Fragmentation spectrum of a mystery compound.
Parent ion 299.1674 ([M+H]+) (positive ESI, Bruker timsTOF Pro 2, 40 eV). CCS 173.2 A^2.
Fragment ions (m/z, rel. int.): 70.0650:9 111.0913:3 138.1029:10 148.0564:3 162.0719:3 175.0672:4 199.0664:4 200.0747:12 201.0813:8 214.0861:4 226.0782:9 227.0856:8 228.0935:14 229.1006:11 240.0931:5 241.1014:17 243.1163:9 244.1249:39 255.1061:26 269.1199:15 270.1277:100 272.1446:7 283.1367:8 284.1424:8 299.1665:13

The [M+H]+ assignment implies a neutral mass of 299.1674 - 1.0073 = 298.1601 Da.
Within 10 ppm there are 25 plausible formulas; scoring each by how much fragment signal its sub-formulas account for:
C11H27ClN4OS +2.4 ppm, 90%
C17H19FN4 +2.5 ppm, 99%
C7H17F3N10 +3.9 ppm, 95%
C9H18N10O2 -4.3 ppm, 92%
The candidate C17H19FN4 wins on explained fragment intensity; error +2.5 ppm, RDBE 10.
Sub-formulas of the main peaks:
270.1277 C15H15FN4+, loss of C2H5
269.1199 C15H14FN4+, loss of C2H6
255.1061 C14H12FN4+, loss of C3H8
241.1014 C14H12FN3+, loss of C3H8N
228.0935 C13H11FN3+, loss of C4H9N
Bond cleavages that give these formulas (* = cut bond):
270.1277 *c1nn2c(N(C)C)cc(C)nc2c1-c1ccc(F)cc1
269.1199 *c1nn2c(N(C)C)cc(C)nc2c1-c1ccc(F)cc1
228.0935 *c1nn2c(*)cc(C)nc2c1-c1ccc(F)cc1
Solution: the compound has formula C17H19FN4 and SMILES CCc1nn2c(N(C)C)cc(C)nc2c1-c1ccc(F)cc1.
